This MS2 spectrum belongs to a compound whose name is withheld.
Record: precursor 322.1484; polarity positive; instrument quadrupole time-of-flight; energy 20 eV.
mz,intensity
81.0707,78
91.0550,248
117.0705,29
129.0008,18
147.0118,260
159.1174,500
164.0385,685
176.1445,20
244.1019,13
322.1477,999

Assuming [M+H]+, what neutral mass results? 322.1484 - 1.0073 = 321.1411 Da.
Mass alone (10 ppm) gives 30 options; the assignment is C17H23NO3S, error +3.9 ppm, RDBE 7.
Proposed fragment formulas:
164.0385 C5H10NO3S+, loss of C12H14
159.1174 C12H15+, loss of C5H9NO3S
147.0118 C5H7O3S+, loss of C12H17N
91.0550 C7H7+, loss of C10H17NO3S; benzyl/tropylium
81.0707 C6H9+, loss of C11H15NO3S
Substructures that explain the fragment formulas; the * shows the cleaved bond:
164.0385 *NC(=O)C1CCS(=O)(=O)C1
159.1174 *C1CCC(c2ccccc2)CC1
147.0118 *C(=O)C1CCS(=O)(=O)C1
91.0550 *C(*)c1ccccc1
Answer: C17H23NO3S, O=C(NC1CCC(c2ccccc2)CC1)C1CCS(=O)(=O)C1
